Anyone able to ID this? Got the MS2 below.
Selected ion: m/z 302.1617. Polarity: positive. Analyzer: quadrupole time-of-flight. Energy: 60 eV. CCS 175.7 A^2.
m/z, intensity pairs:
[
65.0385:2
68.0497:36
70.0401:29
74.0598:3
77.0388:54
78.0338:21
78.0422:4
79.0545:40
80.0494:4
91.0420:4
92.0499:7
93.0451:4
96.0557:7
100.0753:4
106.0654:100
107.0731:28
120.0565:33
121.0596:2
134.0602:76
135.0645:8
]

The [M+H]+ assignment implies a neutral mass of 302.1617 - 1.0073 = 301.1544 Da.
Neutral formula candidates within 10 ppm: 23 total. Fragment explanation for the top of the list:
C15H19N5O2 +1.8 ppm, 100%
C12H20FN5O3 -2.0 ppm, 100%
C13H24N3O3P -3.7 ppm, 100%
Parsimony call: C15H19N5O2 (+1.8 ppm, RDBE 9) beats C12H20FN5O3, which covers the fragments equally but needs more heteroatom kinds.
Breaking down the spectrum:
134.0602 C8H8NO+, loss of C7H12N4O
120.0565 C6H6N3+, loss of C9H14N2O2
106.0654 C7H8N+, loss of C8H12N4O2
77.0388 C6H5+, loss of C9H15N5O2
68.0497 C4H6N+, loss of C11H14N4O2
Q: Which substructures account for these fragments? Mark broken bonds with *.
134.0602 *C(=O)Cc1ccc(C)nc1
106.0654 *Cc1ccc(C)nc1
The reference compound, COC1CC(c2ncn[nH]2)N(C(=O)Cc2ccc(C)nc2)C1, has the formula C15H19N5O2.
Other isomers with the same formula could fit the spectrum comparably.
